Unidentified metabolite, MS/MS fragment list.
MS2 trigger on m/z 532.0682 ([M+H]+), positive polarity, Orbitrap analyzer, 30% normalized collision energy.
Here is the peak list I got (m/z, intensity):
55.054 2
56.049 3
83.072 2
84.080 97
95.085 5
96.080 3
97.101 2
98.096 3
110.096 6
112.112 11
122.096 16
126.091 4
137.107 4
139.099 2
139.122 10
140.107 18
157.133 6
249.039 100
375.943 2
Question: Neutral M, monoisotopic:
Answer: 531.0631
Question: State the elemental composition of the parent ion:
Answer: C21H22F3IN3O2+
Question: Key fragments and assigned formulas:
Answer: 249.039 C13H6F3NO+, 140.107 C8H14NO+, 122.096 C8H12N+, 112.112 C7H14N+, 84.080 C5H10N+
Question: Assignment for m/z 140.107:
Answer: C8H14NO+
Question: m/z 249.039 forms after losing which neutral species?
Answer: C8H16IN2O
Question: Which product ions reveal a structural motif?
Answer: 84.080 = tetrahydropyridinium (piperidine type)
Question: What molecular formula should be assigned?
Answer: C21H21F3IN3O2
Question: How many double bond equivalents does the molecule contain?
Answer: 11
Question: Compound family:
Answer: Benzenoids > Benzene and substituted derivatives > Benzoic acids and derivatives
Question: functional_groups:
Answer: amide, alcohol, secondary amine, aniline nitrogen, benzene ring, piperidine, aryl fluoride
Question: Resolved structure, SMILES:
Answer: N1(C(=O)c2ccc(F)c(F)c2Nc2ccc(I)cc2F)CC(O)(C2CCCCN2)C1
Question: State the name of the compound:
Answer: Cobimetinib
